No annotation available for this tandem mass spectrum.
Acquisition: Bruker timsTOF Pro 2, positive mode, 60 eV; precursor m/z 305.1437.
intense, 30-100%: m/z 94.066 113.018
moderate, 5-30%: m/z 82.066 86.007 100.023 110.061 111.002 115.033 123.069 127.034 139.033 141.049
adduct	[M+H]+
neutral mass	304.1358
precursor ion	C15H21N4OS+
fragments	139.033 C6H7N2S+; 127.034 C5H7N2S+; 113.018 C4H5N2S+; 111.002 C4H3N2S+; 110.061 C6H8NO+; 94.066 C6H8N+; 86.007 C3H4NS+; 82.066 C5H8N+
formula	C15H20N4OS
rdbe	8
groups	tertiary amine, aniline nitrogen, pyridine, thiazole
smiles	Cn1ccc(CN2CCCN(c3nccs3)CC2)cc1=O
